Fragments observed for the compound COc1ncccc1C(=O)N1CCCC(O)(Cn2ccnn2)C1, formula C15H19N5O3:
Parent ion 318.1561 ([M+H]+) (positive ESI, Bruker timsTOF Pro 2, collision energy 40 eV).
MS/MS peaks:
msms = [(78.035,10,"C5H4N+"),(80.050,6,"C5H6N+"),(96.082,3,"C6H10N+"),(106.030,4,"C6H4NO+"),(108.045,4,"C6H6NO+"),(136.040,100,"C7H6NO2+")]
CCS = 170.4
